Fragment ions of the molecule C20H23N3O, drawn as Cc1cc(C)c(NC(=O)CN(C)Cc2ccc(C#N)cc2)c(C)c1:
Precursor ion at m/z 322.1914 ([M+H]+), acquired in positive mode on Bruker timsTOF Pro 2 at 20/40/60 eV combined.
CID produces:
**MEDIUM, 5–30 %** 322.1919 [C20H24N3O+], 89.0399 [C7H5+]
**STRONG, > 30 %** 159.0930 [C10H11N2+], 116.0507 [C8H6N+]
CCS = 184.6
